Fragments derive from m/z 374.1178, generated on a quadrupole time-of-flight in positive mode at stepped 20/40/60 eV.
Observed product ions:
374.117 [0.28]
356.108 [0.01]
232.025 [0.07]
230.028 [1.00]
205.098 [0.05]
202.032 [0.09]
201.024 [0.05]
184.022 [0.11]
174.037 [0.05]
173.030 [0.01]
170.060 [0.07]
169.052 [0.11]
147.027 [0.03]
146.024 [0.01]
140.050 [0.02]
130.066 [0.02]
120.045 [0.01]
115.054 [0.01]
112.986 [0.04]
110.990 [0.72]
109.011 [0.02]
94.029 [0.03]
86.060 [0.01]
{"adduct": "[M+H]+", "formula": "C18H19N3O4S", "smiles": "CNC(=O)C1CN(C(=O)c2cccc(NC(=O)c3cccs3)c2)CCO1"}
